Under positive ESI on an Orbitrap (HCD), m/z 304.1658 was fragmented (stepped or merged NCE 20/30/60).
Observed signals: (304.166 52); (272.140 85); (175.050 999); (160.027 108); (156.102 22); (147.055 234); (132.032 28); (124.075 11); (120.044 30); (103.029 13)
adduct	[M+H]+
neutral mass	303.1583
precursor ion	C16H22N3O3+
fragments	272.140 C15H18N3O2+, 175.050 C9H7N2O2+, 160.027 C8H4N2O2+, 147.055 C8H7N2O+
neutral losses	CH4O (methanol) to 272.140
formula	C16H21N3O3
rdbe	8
groups	amide, methoxy, pyridine, piperidine, pyrazole
smiles	COc1ccc2c(C(=O)N3CCCC(C)(OC)C3)cnn2c1
